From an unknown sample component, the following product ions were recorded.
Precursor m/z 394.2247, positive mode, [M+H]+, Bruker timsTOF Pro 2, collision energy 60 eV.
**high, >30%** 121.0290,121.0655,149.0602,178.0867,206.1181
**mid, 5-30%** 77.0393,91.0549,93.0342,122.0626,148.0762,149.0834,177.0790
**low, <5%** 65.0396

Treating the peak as [M+H]+ leaves a neutral of 394.2247 - 1.0073 = 393.2174 Da.
Accurate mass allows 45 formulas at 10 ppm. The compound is C22H27N5O2 (+2.4 ppm, 12 rings plus double bonds).
Proposed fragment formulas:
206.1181 C12H16NO2+, loss of C10H12N4
178.0867 C10H12NO2+, loss of C12H16N4
149.0602 C9H9O2+, loss of C13H19N5
121.0655 C8H9O+, loss of C14H19N5O
121.0290 C7H5O2+, loss of C15H23N5
All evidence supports C22H27N5O2 with the connectivity CCOc1cccc(C(=O)N(C)CCN2CCN(c3ccc(C#N)nc3)CC2)c1.
